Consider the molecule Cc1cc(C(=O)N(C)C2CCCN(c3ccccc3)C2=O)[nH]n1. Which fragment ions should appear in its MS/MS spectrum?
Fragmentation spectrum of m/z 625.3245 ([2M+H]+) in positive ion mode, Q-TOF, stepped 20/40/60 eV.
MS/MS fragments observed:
<peaks>
109.0401 / 47 C5H5N2O+
136.0874 / 27 C7H10N3+
146.0971 / 410 C10H12N+
162.0670 / 51 C8H8N3O+
205.1342 / 247 C12H17N2O+
223.1196 / 130 C10H15N4O2+
313.1665 / 999 C17H21N4O2+
</peaks>
